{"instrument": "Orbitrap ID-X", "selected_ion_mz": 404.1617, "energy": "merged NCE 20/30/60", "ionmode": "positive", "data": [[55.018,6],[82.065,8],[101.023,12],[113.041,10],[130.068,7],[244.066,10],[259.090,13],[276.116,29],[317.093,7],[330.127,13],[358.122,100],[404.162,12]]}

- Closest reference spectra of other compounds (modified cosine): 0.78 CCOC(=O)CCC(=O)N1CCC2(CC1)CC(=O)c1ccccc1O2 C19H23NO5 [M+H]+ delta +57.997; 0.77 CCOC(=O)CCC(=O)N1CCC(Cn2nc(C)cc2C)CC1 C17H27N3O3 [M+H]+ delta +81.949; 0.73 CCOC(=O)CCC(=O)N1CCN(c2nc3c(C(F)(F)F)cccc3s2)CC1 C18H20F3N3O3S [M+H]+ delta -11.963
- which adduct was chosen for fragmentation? [M+H]+
- Give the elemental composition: C20H25N3O4S
- Formula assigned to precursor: C20H26N3O4S+
- Formula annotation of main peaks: 358.122 C18H20N3O3S+; 330.127 C17H20N3O2S+; 276.116 C14H18N3OS+
- Which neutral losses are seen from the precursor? C2H6O (ethanol) to 358.122
- Structure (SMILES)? CCOC(=O)CCC(=O)N1CCC(c2nnc(-c3ccccc3OC)s2)CC1
